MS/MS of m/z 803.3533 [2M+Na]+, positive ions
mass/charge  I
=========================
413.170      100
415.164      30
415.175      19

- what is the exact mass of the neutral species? 390.1823
- Deduce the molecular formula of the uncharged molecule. C20H27ClN4O2
- MS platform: Bruker timsTOF Pro 2
- Collision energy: 60 eV
- Collision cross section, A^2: 267.7
